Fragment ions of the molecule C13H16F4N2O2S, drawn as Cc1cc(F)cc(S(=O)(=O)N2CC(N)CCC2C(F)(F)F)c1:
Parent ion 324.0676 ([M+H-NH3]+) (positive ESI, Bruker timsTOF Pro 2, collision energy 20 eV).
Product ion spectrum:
strong (>30%): 109.045 173.007
medium (5-30%): 137.052 150.053 175.003 202.034 324.068
weak (<5%): 304.062
